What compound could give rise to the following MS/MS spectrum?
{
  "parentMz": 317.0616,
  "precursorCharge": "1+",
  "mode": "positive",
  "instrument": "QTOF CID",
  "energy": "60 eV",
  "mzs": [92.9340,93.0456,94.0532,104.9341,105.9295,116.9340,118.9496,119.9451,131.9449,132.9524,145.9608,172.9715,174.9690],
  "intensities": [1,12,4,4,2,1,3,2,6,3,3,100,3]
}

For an [M+H]+ ion, the uncharged species has mass 317.0616 - 1.0073 = 316.0543 Da.
The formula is C11H17BrN4O2 (+2.6 ppm, RDBE 5).
Peak-by-peak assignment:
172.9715 C5H6BrN2+, loss of C6H12N2O2
94.0532 C5H6N2+, loss of C6H12BrN2O2
93.0456 C5H5N2+, loss of C6H13BrN2O2
Annotation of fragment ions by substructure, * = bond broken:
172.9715 *Cc1c(Br)cnn1C
94.0532 *Cc1c(*)cnn1C
93.0456 *Cc1c(*)cnn1C
Assigned: (2S,4S)-1-[(4-bromo-1-methyl-1H-pyrazol-5-yl)methyl]-4-methoxypyrrolidine-2-carboxamide / C11H17BrN4O2 / COC1CC(C(N)=O)N(Cc2c(Br)cnn2C)C1
